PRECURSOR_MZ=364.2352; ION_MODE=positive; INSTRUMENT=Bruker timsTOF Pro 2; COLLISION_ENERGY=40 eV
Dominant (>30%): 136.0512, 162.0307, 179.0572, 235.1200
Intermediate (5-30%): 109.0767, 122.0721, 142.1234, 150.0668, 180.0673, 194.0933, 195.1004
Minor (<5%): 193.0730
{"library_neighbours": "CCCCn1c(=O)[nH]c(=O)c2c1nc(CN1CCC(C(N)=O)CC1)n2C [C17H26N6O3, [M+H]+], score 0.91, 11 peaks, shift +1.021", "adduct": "[M+H]+", "neutral_mass": "363.2270", "formula": "C18H29N5O3", "fragments": "235.1200 C11H15N4O2+, 179.0572 C7H7N4O2+, 162.0307 C7H4N3O2+", "smiles": "c12nc(CN3CCOC(C(C)C)C3)n(C)c1c(=O)[nH]c(=O)n2CCCC"}
